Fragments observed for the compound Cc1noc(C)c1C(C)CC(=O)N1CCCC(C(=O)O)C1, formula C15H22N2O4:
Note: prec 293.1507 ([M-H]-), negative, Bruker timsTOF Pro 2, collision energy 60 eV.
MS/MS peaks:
(80.051) 16
(84.047) 3
(94.030) 3
(97.066) 15
(108.046) 3
(120.081) 15
(121.050) 3
(122.036) 3
(122.063) 3
(128.072) 100
(147.059) 2
CCS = 170.0
